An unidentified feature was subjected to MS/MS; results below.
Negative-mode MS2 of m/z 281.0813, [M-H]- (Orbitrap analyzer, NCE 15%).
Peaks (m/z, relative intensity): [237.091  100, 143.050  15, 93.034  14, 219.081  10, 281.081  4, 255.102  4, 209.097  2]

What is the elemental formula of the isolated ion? C17H13O4-. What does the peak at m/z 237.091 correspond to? C16H13O2-. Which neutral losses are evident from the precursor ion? CO2 (carbon dioxide) to 237.091. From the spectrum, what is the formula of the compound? C17H14O4. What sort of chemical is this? Benzenoids > Phenols > 1-hydroxy-2-unsubstituted benzenoids. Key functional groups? lactone; phenol; benzene ring. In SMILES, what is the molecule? O=C1OC(c2ccc(O)cc2)C(O)=C1Cc1ccccc1.
